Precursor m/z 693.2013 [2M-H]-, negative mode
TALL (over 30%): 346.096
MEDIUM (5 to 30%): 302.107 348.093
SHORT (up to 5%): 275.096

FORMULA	C17H18ClN3O3
GROUPS	carboxylic acid; amide; benzene ring; pyrrolidine; pyrazole; aryl chloride
NAME	rac-(3R,4R)-1-[1-(2-chlorophenyl)-1H-pyrazole-4-carbonyl]-3,4-dimethylpyrrolidine-3-carboxylic acid
SMILES	CC1CN(C(=O)c2cnn(-c3ccccc3Cl)c2)CC1(C)C(=O)O
INSTRUMENT	Bruker timsTOF Pro 2
COLLISION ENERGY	40 eV
CCS	248.4
